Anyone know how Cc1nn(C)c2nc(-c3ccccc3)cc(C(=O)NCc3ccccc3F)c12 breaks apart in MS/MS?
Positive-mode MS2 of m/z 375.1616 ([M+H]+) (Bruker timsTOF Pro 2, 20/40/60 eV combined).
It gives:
mz,intensity,formula
83.0291,4,
109.0451,50,C7H6F+
180.0811,7,
208.0874,5,C13H10N3+
222.1030,4,C14H12N3+
223.1083,8,
224.1185,17,C14H14N3+
375.1621,100,C22H20FN4O+
Collision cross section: 194.4
